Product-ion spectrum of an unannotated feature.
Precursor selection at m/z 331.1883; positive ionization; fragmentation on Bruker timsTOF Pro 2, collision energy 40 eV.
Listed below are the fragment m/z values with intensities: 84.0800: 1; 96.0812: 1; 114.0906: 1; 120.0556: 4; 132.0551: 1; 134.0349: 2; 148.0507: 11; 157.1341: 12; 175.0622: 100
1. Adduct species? [M+H]+
2. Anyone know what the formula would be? C16H22N6O2
3. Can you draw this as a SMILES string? CN1CCC2OCCN(C(=O)c3c[nH]nc3-c3cnn(C)c3)C2C1
